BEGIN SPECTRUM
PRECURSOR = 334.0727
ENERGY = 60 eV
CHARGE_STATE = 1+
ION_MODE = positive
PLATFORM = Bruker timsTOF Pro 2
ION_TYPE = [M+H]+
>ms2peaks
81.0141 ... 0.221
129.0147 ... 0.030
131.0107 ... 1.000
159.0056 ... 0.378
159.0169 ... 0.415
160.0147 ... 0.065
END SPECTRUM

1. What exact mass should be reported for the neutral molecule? 333.0646
2. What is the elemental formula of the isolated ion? C14H15F3NO3S+
3. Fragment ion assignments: 159.0056 C7H2F3O+; 131.0107 C6H2F3+
4. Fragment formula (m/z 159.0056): C7H2F3O+
5. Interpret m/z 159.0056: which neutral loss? C7H13NO2S
6. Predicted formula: C14H14F3NO3S
7. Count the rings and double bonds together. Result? 7
8. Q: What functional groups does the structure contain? amide; sulfone; benzene ring; aryl fluoride
9. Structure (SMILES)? c1(F)cc(C(=O)N(C2CC2)C2CCS(=O)(=O)C2)cc(F)c1F
